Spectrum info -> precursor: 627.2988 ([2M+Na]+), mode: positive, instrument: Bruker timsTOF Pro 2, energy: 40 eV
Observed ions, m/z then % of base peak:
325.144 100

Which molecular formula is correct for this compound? C16H19FN4O. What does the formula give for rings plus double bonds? 9.
